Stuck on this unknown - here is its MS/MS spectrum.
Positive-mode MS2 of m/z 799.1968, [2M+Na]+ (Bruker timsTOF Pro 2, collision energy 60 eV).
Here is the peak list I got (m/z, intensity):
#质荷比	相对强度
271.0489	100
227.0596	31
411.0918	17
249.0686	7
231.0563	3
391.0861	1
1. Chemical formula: C20H15F3N2O3
2. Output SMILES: Cc1cc(=O)c(C(=O)OC(C)c2c(F)cccc2F)nn1-c1ccccc1F
